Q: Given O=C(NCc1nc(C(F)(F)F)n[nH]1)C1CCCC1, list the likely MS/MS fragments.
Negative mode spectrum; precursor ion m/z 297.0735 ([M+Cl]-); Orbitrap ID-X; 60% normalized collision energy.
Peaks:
<moz>165.0397 136.0130 112.0770 261.0978 41.0143 166.0238 41.9983 120.0069 149.0210 183.0125 68.9957</moz>
<h>100 66 63 41 28 21 15 9 6 6 2</h>
<ann>"C4H4F3N4-" "C3HF3N3-" "C6H10NO-" "C10H12F3N4O-" "" "" "CNO-" "" "" "C6HF2N4O-" "CF3-"</ann>
